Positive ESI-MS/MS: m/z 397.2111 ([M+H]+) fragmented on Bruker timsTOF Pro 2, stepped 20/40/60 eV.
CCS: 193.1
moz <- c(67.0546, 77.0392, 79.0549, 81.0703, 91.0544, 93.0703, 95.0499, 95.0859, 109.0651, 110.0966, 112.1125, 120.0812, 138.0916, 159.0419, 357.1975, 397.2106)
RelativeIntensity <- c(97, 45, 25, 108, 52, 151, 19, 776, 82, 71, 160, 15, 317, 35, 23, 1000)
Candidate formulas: C18H37ClN2OS2 (+0.6 ppm), C16H25FN8O3 (+1.2 ppm), C12H29F4N6O2P (+3.2 ppm), C21H27F3N2O2 (+3.4 ppm), C18H31ClF6 (+5.0 ppm); 75 CHNOPSFCl formulas within 10 ppm. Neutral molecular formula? C21H27F3N2O2. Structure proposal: O=C(NCC1(c2cccc(C(F)(F)F)c2)CCOCC1)N1CCC2(CCC2)C1. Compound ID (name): N-({4-[3-(trifluoromethyl)phenyl]oxan-4-yl}methyl)-6-azaspiro[3.4]octane-6-carboxamide.
